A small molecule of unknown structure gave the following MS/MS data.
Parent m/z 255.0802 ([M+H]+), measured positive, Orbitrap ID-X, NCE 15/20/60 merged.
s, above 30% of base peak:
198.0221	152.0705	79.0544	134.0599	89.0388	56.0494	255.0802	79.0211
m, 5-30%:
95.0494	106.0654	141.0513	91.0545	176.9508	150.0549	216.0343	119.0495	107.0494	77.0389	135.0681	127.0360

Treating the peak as [M+H]+ leaves a neutral of 255.0802 - 1.0073 = 254.0729 Da.
13 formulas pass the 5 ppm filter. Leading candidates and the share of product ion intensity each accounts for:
C9H8F2N6O +0.6 ppm, 72%
C11H14N2O3S +1.6 ppm, 89%
C11H12ClFN4 -2.1 ppm, 39%
C6H9F3N6O2 -3.9 ppm, 75%
C6H15ClN6OS +5.0 ppm, 65%
Most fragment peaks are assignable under C11H14N2O3S, so it is kept (+1.6 ppm, RDBE 6).
Going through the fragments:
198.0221 C8H8NO3S+, loss of C3H7N
135.0681 C8H9NO+, loss of C3H6NO2S
134.0599 C8H8NO+, loss of C3H7NO2S
119.0495 C8H7O+, loss of C3H8N2O2S
106.0654 C7H8N+, loss of C4H7NO3S
91.0545 C7H7+, loss of C4H8N2O3S
89.0388 C7H5+, loss of C4H10N2O3S
77.0389 C6H5+, loss of C5H10N2O3S; phenyl
56.0494 C3H6N+, loss of C8H9NO3S
Fragment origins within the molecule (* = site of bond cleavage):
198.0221 *S(=O)(=O)c1ccc(C)c(C(N)=O)c1
135.0681 *c1ccc(C)c(C(N)=O)c1
134.0599 *c1ccc(C)c(C(N)=O)c1
119.0495 *C(=O)c1cc(*)ccc1C
The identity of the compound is Cc1ccc(S(=O)(=O)NC2CC2)cc1C(N)=O, formula C11H14N2O3S.
